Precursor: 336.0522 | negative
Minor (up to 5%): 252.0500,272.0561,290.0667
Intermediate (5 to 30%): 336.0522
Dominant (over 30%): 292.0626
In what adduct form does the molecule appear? [M-H]-
Formula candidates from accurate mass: C13H14F3NO4S (-0.3 ppm), C13H12ClN5O4 (+5.0 ppm), C9H14ClFN7O2P (-7.2 ppm), C8H13Cl2N9O2 (+7.6 ppm), C7H12F4N5O4P (+9.4 ppm); 96 CHNOPSFCl formulas within 10 ppm
Formula: C13H14F3NO4S
Key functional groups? carboxylic acid; sulfonamide; benzene ring; aryl fluoride
Proposed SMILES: CC1(CC(F)F)CN(S(=O)(=O)c2ccc(C(=O)O)cc2F)C1
Instrument: Bruker timsTOF Pro 2
Energy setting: 20 eV
CCS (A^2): 248.4
